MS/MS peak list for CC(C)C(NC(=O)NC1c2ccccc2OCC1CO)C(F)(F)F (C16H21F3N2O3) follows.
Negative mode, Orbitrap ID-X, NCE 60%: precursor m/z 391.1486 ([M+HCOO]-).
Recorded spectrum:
peak_mz: 148.0399 | height: 1.00 | ann: C8H6NO2-; peak_mz: 41.9981 | height: 0.58 | ann: CNO-; peak_mz: 120.0450 | height: 0.43 | ann: C7H6NO-; peak_mz: 148.0762 | height: 0.42 | ann: C9H10NO-; peak_mz: 93.0341 | height: 0.41 | ann: C6H5O-; peak_mz: 44.9977 | height: 0.32; peak_mz: 118.0294 | height: 0.23 | ann: C7H4NO-; peak_mz: 160.0763 | height: 0.07 | ann: C10H10NO-; peak_mz: 44.0137 | height: 0.06 | ann: CH2NO-; peak_mz: 68.9953 | height: 0.03 | ann: CF3-; peak_mz: 57.0341 | height: 0.03 | ann: C3H5O-
